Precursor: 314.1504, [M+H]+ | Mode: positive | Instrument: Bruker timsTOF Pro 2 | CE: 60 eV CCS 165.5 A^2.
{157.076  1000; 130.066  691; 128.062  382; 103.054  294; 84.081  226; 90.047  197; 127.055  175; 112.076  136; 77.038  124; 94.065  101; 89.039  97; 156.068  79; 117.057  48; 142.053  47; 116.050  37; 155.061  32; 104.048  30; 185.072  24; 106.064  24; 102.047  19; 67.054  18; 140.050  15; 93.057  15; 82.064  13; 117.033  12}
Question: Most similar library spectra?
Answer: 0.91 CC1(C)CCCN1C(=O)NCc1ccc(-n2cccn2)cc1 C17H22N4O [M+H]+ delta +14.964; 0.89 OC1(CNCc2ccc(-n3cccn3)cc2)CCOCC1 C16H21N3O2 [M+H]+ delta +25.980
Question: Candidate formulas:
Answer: C17H19N3O3 (+1.5 ppm), C9H23N5O5S (+3.6 ppm), C15H16FN7 (-6.4 ppm); 34 CHNOPSFCl formulas within 10 ppm
Question: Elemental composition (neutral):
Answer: C17H19N3O3
Question: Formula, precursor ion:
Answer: C17H20N3O3+
Question: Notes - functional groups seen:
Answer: carboxylic acid; amide; benzene ring; piperidine; pyrazole
Question: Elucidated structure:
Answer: O=C(O)C1CCN(C(=O)Cc2ccc(-n3cccn3)cc2)CC1
Question: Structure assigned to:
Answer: 1-{2-[4-(1H-pyrazol-1-yl)phenyl]acetyl}piperidine-4-carboxylic acid
